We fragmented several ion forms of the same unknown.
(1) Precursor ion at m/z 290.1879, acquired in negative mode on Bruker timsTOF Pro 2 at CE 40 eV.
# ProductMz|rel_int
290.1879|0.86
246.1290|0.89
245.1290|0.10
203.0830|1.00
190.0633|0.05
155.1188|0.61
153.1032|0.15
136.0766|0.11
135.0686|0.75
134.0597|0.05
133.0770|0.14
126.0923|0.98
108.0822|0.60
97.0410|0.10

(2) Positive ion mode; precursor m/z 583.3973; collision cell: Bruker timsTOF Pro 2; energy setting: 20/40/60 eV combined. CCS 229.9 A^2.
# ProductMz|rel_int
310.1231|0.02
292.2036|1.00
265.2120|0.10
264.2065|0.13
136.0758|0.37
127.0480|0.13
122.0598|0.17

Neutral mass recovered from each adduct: 291.1952 from 290.1879 as [M-H]-, 291.1950 from 583.3973 as [2M+H]+.
Neutral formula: C16H25N3O2. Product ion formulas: from the [M-H]- precursor, 203.0830 C11H11N2O2-; 155.1188 C8H15N2O-; 135.0686 C8H9NO-; 126.0923 C7H12NO-; 108.0822 C7H10N-. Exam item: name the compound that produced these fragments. 3-(2-methylpropyl)-4-[2-(propan-2-yl)-1H-pyrrole-3-carbonyl]piperazin-2-one. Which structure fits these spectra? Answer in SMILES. O=C(c1cc[nH]c1C(C)C)N1CCNC(=O)C1CC(C)C.
